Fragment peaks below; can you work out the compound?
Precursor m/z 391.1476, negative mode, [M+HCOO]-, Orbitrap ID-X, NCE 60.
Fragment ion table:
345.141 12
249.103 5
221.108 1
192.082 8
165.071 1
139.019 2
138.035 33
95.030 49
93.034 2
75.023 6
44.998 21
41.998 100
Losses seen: CH2O2 (formic acid from the adduct) to 345.141. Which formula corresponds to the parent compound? C19H20F2N2O2. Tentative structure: CC(C)(CNC(=O)c1cccc(F)c1)CNC(=O)c1cccc(F)c1.
